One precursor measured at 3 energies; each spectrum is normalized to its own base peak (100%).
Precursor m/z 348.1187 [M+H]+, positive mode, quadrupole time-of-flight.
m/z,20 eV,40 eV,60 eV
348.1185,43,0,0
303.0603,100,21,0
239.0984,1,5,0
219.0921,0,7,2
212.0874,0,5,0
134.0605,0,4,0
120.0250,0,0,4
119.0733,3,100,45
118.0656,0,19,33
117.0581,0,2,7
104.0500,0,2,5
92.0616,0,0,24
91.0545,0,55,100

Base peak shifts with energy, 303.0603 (C15H12FN2O2S+) first, then 91.0545 (C7H7+) at the top of the ramp.
Formula: C17H18FN3O2S
Top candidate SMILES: Cc1ccc(CN(C)C)cc1NS(=O)(=O)c1ccc(C#N)cc1F
Record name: 4-cyano-N-{5-[(dimethylamino)methyl]-2-methylphenyl}-2-fluorobenzene-1-sulfonamide
